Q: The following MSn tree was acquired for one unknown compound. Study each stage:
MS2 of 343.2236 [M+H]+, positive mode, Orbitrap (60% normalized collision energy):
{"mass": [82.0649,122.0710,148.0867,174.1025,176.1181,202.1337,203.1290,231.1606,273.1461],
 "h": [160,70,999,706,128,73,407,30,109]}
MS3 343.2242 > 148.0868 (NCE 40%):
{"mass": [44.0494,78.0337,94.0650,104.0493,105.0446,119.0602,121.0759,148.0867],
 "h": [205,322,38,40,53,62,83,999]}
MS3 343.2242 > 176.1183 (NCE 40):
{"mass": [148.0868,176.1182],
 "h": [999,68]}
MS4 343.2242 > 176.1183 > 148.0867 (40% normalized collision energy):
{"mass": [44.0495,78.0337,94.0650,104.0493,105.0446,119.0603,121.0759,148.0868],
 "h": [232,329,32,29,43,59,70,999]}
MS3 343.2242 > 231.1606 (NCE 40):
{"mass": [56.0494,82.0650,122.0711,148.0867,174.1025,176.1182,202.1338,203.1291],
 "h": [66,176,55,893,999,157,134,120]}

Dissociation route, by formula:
C18H27N6O+ -(C10H17N3O)-> C8H10N3+
C18H27N6O+ -(C8H13N3O)-> C10H14N3+ -(C2H4)-> C8H10N3+
C18H27N6O+ -(C5H8N2O)-> C13H19N4+
Question: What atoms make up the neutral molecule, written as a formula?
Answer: C18H26N6O
Question: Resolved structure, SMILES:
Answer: CC(C)c1noc(CN2CCN(c3cc(C4CCC4)ncn3)CC2)n1
